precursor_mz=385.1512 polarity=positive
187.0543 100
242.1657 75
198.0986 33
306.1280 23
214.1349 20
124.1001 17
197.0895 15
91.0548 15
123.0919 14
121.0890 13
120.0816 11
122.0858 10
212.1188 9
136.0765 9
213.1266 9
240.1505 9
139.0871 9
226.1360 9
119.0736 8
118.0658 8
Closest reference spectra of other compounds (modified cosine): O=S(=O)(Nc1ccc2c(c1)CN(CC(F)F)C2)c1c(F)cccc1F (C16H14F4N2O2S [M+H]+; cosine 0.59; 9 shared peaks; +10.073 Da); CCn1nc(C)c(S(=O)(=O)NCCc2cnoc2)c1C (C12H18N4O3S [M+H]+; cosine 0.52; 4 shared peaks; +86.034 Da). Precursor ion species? [M+H]+. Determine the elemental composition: C17H22F2N4O2S. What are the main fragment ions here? 306.1280 C15H20N3O2S+; 197.0895 C10H11F2N2+; 124.1001 C7H12N2+; 123.0919 C7H11N2+. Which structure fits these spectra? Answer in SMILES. CCn1nc(C)c(S(=O)(=O)Nc2ccc3c(c2)CN(CC(F)F)C3)c1C. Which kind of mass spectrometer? Bruker timsTOF Pro 2. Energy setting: 40 eV. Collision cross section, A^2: 197.0.
